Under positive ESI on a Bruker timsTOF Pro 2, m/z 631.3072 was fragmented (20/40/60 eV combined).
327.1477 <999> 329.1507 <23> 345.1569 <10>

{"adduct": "[2M+Na]+", "neutral_mass": "304.1587", "formula": "C17H21FN2O2", "fragments": "327.1477 C17H21FN2NaO2+"}
